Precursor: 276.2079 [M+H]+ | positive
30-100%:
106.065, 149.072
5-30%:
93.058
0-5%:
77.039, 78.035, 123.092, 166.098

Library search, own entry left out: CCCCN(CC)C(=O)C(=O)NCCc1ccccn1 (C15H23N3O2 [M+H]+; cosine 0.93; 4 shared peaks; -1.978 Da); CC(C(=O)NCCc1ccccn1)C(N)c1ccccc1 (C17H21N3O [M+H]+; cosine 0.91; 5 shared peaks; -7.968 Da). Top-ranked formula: C16H25N3O. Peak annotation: 166.098 C8H12N3O+; 149.072 C8H9N2O+; 106.065 C7H8N+; 93.058 C6H7N+. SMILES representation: O=C(NCCc1cccnc1)NC1CCCCCCC1. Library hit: 1-cyclooctyl-3-[2-(pyridin-3-yl)ethyl]urea. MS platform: Bruker timsTOF Pro 2. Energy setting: 40 eV. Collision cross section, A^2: 173.9.
